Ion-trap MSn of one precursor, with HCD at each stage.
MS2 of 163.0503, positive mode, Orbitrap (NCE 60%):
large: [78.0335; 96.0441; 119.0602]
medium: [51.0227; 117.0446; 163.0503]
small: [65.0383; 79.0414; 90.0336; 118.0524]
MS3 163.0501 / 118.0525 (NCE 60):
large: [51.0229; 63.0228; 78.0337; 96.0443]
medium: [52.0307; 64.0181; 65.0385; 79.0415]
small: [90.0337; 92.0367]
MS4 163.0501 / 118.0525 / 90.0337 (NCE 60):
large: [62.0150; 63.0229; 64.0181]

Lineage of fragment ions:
C8H7N2O2+, minus CHO2 gives C7H6N2+, minus CH2N gives C6H4N+
Q: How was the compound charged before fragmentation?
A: [M+H]+
Q: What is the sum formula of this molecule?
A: C8H6N2O2
Q: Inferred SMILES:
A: C(=O)(O)c1cccc2nccn12
